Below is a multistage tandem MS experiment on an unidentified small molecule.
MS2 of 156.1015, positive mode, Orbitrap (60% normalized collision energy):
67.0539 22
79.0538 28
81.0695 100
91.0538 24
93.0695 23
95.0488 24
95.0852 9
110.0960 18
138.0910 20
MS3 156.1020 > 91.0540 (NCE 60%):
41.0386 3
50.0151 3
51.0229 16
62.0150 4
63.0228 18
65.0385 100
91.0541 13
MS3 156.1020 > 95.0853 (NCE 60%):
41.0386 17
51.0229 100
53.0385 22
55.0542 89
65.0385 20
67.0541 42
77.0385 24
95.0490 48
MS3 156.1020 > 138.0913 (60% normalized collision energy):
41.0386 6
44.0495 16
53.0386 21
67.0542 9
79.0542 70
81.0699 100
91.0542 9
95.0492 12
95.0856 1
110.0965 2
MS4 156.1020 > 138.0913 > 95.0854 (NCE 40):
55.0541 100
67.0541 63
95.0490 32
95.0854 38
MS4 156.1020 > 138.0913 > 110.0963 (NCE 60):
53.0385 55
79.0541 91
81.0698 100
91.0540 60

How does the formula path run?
C8H14NO2+ -(CH7NO2)-> C7H7+
C8H14NO2+ -(CH3NO2)-> C7H11+
C8H14NO2+ -(H2O)-> C8H12NO+ -(CHNO)-> C7H11+
C8H14NO2+ -(H2O)-> C8H12NO+ -(CO)-> C7H12N+
ADDUCT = [M+H]+
FORMULA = C8H13NO2
SMILES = C1CC2CNCC1C2C(=O)O
NAME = 3-AZABICYCLO[3.2.1]OCTANE-8-CARBOXYLIC ACID
